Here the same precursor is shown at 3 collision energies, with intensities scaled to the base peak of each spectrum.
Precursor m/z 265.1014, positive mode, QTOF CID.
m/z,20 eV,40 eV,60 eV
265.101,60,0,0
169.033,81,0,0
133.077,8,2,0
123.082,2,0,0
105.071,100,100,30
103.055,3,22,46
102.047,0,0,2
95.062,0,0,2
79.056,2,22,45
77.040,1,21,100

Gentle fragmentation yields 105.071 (C8H9+) as the main ion, while stronger fragmentation makes 77.040 (C6H5+) the main ion.
Adduct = [M+H]+
Fragments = 169.033 C8H9O2S+, 105.071 C8H9+, 103.055 C8H7+, 77.040 C6H5+
Formula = C13H16N2O2S
Name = 1-(3,4-dimethylbenzenesulfonyl)-2-ethyl-1H-imidazole
Smiles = CCc1nccn1S(=O)(=O)c1ccc(C)c(C)c1
